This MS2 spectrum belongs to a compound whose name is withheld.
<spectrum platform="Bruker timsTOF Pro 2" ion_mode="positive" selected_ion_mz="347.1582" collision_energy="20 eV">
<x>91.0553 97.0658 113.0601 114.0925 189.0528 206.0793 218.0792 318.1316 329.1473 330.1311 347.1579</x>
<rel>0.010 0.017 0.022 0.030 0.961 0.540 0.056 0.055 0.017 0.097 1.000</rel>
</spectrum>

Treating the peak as [M+H]+ leaves a neutral of 347.1582 - 1.0073 = 346.1509 Da.
66 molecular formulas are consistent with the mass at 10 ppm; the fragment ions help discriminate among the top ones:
C16H21F3N2O3 +1.4 ppm, 98%
C14H18N8O3 +2.1 ppm, 98%
C14H26N4O2S2 +3.5 ppm, 98%
No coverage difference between C16H21F3N2O3 and C14H18N8O3 was observed; formula = C16H21F3N2O3 (+1.4 ppm, RDBE 6).
My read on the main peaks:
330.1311 C16H19F3NO3+, loss of ammonia (H3N)
318.1316 C15H19F3NO3+, loss of CH3N
218.0792 C10H11F3NO+, loss of C6H11NO2
206.0793 C9H11F3NO+, loss of C7H11NO2
189.0528 C9H8F3O+, loss of C7H14N2O2
114.0925 C6H12NO+, loss of C10H10F3NO2
It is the C16H21F3N2O3 compound drawn as NCC1(C(=O)NCc2ccccc2OCC(F)(F)F)CCOCC1.
